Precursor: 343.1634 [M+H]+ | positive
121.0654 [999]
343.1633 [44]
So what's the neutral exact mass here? 342.1555
Which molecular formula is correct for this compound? C17H21F3N2O2
Give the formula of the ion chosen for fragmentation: C17H22F3N2O2+
Peak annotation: 121.0654 C8H9O+
Diagnostic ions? 121.0654 = methoxybenzyl
RDB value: 7
Assigned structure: COc1ccc(CN(C(=O)C2CNCC2C(F)(F)F)C2CC2)cc1
Instrument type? Bruker timsTOF Pro 2
CE: 20 eV
Collision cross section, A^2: 177.4
